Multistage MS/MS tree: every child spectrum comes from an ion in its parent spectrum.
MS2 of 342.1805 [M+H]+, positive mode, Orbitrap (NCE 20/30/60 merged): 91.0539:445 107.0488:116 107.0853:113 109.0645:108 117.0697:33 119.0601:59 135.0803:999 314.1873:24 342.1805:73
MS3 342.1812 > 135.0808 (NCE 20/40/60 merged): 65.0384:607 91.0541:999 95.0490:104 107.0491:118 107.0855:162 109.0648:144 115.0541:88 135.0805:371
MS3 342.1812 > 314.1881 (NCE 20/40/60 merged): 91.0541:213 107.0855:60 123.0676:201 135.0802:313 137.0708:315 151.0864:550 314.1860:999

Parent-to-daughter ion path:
C19H24N3O3+ -(C10H13N3O2)-> C9H11O+
C19H24N3O3+ -(CO)-> C18H24N3O2+
From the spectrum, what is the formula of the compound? C19H23N3O3
Please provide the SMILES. CCOc1ccccc1CN1CCN(c2ccnc(OC)c2)C(=O)C1
